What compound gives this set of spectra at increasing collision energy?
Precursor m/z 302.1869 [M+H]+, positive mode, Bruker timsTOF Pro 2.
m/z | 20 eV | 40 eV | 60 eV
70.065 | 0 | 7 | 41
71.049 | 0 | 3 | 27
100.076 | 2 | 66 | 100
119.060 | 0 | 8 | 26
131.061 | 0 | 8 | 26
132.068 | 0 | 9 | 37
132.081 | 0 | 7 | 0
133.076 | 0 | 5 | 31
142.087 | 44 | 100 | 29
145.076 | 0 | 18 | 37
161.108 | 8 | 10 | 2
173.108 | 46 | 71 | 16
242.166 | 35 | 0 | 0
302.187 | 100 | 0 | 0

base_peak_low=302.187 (C17H24N3O2+); base_peak_high=100.076 (C5H10NO+)
FRAGMENTS: 242.166 C15H20N3+, 173.108 C11H13N2+, 161.108 C10H13N2+, 145.076 C9H9N2+, 142.087 C7H12NO2+, 133.076 C8H9N2+, 132.068 C8H8N2+, 131.061 C8H7N2+
FORMULA: C17H23N3O2
SMILES: CCCn1c(CN2CCCC2CC(=O)O)nc2ccccc21
